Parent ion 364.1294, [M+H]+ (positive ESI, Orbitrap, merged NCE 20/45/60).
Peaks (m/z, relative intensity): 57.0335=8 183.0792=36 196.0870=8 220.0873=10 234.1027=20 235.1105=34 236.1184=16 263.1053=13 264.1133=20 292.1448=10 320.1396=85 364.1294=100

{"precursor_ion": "C20H18N3O4+", "fragments": "320.1396 C19H18N3O2+, 264.1133 C16H14N3O+, 234.1027 C15H12N3+", "neutral_losses": "CO2 (carbon dioxide) to 320.1396", "formula": "C20H17N3O4", "rdbe": "14", "class": "Alkaloids and derivatives > Camptothecins", "smiles": "c12cc3c(c(=O)n1Cc1cc4c(N)cccc4nc1-2)COC(=O)C3(O)CC", "name": "9-Aminocamptothecin"}
